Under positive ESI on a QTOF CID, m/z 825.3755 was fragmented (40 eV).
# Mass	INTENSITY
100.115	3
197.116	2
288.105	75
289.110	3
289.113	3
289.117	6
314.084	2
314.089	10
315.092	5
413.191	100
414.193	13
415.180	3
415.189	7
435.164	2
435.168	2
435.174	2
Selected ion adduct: [2M+H]+. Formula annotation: C18H23F3N6O2. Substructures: amide, urea, pyridine, trifluoromethyl. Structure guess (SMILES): O=C(CCNC(=O)NC1CCCCC1)NCc1nnc2ccc(C(F)(F)F)cn12.
